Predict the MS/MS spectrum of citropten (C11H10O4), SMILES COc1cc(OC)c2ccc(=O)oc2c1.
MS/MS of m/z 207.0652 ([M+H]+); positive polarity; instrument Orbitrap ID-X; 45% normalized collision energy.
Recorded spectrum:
79.054 [9] / 91.054 [42] / 95.049 [11] / 103.054 [15] (C8H7+) / 118.041 [12] (C8H6O+) / 119.049 [9] (C8H7O+) / 121.065 [73] / 133.028 [7] (C8H5O2+) / 133.065 [9] (C9H9O+) / 139.075 [15] / 148.052 [30] (C9H8O2+) / 149.023 [25] (C8H5O3+) / 151.075 [52] / 162.031 [7] (C9H6O3+) / 163.039 [46] (C9H7O3+) / 163.075 [30] (C10H11O2+) / 164.047 [98] (C9H8O3+) / 191.034 [7] (C10H7O4+) / 192.042 [100] (C10H8O4+) / 207.065 [69] (C11H11O4+)
